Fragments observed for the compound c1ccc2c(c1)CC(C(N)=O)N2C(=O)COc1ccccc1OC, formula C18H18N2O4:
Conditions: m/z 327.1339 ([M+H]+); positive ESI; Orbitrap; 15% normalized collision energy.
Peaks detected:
118.0652 2 C8H8N+
125.0597 10 C7H9O2+
130.0652 25 C9H8N+
137.0598 12 C8H9O2+
155.0702 2
158.0601 2 C10H8NO+
175.0867 4 C10H11N2O+
203.0816 10 C11H11N2O2+
282.1127 100 C17H16NO3+
310.1077 17 C18H16NO4+
327.1325 7 C18H19N2O4+
